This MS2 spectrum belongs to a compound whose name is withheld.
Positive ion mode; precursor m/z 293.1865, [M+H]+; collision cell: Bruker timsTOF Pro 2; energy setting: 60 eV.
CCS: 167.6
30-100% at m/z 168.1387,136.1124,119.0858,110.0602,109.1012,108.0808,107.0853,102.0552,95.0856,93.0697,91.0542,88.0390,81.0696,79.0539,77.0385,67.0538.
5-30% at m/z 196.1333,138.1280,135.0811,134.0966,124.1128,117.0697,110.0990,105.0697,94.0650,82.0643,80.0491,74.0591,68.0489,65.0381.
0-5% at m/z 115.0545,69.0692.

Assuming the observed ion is [M+H]+, M is 293.1865 - 1.0073 = 292.1792 Da.
13 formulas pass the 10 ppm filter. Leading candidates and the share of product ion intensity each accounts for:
C16H24N2O3 +1.8 ppm, 98%
C10H25N6O2P +5.3 ppm, 81%
C14H21FN6 -6.7 ppm, 81%
C9H21FN8O2 +7.1 ppm, 81%
No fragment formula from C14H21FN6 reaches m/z 102.0552, yet C16H24N2O3 explains it as C4H8NO2+.
Going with C16H24N2O3 here - most fragments fit it, +1.8 ppm off, RDBE 6.
Working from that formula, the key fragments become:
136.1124 C9H14N+, loss of C7H11NO3
102.0552 C4H8NO2+, loss of C12H17NO
91.0542 C7H7+, loss of C9H18N2O3
79.0539 C6H7+, loss of C10H18N2O3
67.0538 C5H7+, loss of C11H18N2O3
Annotated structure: methyl 1-[(5-ethyl-1,3-oxazol-2-yl)methyl]-octahydro-1H-indole-2-carboxylate (C16H24N2O3), CCc1cnc(CN2C(C(=O)OC)CC3CCCCC32)o1
